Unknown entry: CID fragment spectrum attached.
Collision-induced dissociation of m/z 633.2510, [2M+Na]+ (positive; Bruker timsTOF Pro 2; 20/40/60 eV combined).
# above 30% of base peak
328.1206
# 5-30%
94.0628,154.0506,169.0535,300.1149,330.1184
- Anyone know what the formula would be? C14H19N5OS
- Putative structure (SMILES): CCC(C)NC(=O)CSc1nnnn1-c1ccc(C)cc1
- Which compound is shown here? N-(butan-2-yl)-2-{[1-(4-methylphenyl)-1H-1,2,3,4-tetrazol-5-yl]sulfanyl}acetamide
